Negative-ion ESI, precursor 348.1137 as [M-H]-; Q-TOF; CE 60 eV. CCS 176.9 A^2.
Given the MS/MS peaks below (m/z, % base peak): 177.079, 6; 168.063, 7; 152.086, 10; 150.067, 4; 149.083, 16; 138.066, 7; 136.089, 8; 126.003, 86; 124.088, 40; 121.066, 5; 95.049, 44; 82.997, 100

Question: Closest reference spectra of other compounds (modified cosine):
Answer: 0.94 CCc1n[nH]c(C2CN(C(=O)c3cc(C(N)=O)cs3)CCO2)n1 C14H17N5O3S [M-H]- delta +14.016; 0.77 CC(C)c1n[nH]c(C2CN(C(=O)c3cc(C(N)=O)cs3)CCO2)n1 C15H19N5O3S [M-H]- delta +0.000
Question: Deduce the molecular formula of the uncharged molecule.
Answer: C15H19N5O3S
Question: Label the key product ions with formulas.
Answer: 126.003 C5H4NOS-, 124.088 C6H10N3-, 82.997 C4H3S-
Question: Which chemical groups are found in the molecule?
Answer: amide; morpholine; thiophene
Question: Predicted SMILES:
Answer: CCCc1n[nH]c(C2CN(C(=O)c3cc(C(N)=O)cs3)CCO2)n1
Question: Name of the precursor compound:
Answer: 5-[2-(3-propyl-1H-1,2,4-triazol-5-yl)morpholine-4-carbonyl]thiophene-3-carboxamide
